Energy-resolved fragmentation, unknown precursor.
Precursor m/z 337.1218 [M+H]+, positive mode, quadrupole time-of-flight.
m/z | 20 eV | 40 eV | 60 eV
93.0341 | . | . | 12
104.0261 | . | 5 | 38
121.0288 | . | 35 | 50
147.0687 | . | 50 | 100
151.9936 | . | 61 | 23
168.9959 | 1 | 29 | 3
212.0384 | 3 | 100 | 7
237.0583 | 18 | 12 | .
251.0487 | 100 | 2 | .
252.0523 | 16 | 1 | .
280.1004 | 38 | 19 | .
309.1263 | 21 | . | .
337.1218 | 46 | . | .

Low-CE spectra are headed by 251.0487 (C11H11N2O3S+); high-CE spectra are headed by 147.0687 (C9H9NO+).
1. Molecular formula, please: C16H20N2O4S
2. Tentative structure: O=C1CN(C(=O)c2ccc(S(=O)(=O)C3CCCC3)cc2)CCN1
